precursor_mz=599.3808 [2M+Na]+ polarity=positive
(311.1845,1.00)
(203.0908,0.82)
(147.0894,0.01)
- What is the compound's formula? C16H24N4O
- Fragment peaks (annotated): 311.1845 C16H24N4NaO+; 203.0908 C8H12N4NaO+
- Substructures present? amide
- Propose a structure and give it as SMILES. Cc1c(C(=O)N2CC(C3CC3)C2C2CC2)nnn1C(C)C
- Which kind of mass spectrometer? Bruker timsTOF Pro 2
- CE: 40 eV
- CCS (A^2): 259.6
